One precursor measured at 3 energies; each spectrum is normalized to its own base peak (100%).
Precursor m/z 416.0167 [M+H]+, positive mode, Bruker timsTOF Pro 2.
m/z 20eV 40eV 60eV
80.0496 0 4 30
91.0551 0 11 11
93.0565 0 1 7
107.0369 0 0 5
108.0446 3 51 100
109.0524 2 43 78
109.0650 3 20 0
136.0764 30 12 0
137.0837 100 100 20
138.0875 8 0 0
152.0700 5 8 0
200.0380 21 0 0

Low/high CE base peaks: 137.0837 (C8H11NO+) / 108.0446 (C6H6NO+).
FRAGMENTS	200.0380 C8H10NO3S+, 137.0837 C8H11NO+, 136.0764 C8H10NO+, 109.0650 C7H9O+, 109.0524 C6H7NO+, 108.0446 C6H6NO+, 91.0551 C7H7+, 80.0496 C5H6N+
FORMULA	C16H18BrNO5S
NAME	4-bromo-N-(2-ethoxyphenyl)-2,5-dimethoxybenzene-1-sulfonamide
SMILES	CCOc1ccccc1NS(=O)(=O)c1cc(OC)c(Br)cc1OC
